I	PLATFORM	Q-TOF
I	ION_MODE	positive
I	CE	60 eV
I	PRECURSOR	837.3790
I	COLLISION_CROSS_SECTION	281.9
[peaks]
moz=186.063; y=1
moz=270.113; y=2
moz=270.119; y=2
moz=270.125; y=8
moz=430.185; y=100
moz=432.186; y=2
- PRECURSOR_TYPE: [2M+Na]+
- Formula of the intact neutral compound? C22H25N5O3
- Substructures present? amide, methoxy, benzene ring, piperidine, pyrazole
- Name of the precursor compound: 4-(3-benzyl-1,2,4-oxadiazol-5-yl)-1-{1H,4H,5H,6H-cyclopenta[c]pyrazole-3-carbonyl}-4-methoxypiperidine
- Resolved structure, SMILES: COC1(c2nc(Cc3ccccc3)no2)CCN(C(=O)c2n[nH]c3c2CCC3)CC1
